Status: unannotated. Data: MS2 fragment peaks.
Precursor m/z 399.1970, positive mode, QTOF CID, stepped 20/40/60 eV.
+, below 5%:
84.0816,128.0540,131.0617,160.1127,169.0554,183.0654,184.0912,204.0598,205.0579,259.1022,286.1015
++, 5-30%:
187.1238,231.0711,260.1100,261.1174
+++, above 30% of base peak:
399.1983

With [M+H]+ as the ion type, we get M = 399.1970 - 1.0073 = 398.1897.
95 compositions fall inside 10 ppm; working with C20H26N6OS (+2.1 ppm; RDBE 11).
What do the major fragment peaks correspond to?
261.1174 C13H17N4S+, loss of C7H10N2O
259.1022 C13H15N4S+, loss of C7H12N2O
231.0711 C11H11N4S+, loss of C9H16N2O
183.0654 C10H7N4+, loss of C10H20N2OS
Give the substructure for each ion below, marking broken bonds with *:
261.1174 *Sc1nnc(N2CCCCC2)n1-c1ccccc1
259.1022 *Sc1nnc(N2CCCCC2)n1-c1ccccc1
Spectrum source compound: c1cccc(-n2c(SCc3noc(CC(C)C)n3)nnc2N2CCCCC2)c1, C20H26N6OS.
Isomeric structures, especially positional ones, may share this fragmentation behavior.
